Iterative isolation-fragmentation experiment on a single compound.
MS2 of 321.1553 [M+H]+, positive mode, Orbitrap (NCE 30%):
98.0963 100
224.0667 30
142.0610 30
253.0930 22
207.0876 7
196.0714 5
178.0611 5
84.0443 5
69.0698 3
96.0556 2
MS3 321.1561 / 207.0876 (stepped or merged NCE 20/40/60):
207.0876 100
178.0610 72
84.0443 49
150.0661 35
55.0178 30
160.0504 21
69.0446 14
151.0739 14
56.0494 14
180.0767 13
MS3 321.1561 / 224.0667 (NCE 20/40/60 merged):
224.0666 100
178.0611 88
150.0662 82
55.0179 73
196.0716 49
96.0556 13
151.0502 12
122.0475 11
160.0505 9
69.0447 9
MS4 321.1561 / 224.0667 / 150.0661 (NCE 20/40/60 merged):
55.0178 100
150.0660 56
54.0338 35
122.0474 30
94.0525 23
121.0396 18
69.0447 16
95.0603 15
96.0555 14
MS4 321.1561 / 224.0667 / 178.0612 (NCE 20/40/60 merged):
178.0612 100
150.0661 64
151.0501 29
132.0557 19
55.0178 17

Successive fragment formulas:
C15H21N4O4+, minus C6H10O2 gives C9H11N4O2+
C15H21N4O4+, minus C6H11N gives C9H10N3O4+, minus C2H2O3 gives C7H8N3O+
C15H21N4O4+, minus C6H11N gives C9H10N3O4+, minus CH2O2 gives C8H8N3O2+
Give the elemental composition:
C15H20N4O4
Give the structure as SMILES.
O=C(O)Cn1cc(NC(=O)C2CC(=O)N(C3CCCC3)C2)cn1
